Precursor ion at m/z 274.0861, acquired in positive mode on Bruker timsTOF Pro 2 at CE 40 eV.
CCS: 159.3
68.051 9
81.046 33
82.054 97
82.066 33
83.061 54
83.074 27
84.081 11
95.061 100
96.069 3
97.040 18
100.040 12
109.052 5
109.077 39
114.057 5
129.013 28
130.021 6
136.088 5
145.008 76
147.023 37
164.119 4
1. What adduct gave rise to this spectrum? [M+H]+
2. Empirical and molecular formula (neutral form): C10H15N3O4S
3. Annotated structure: CCN(C1(C(=O)O)CC1)S(=O)(=O)c1cnn(C)c1
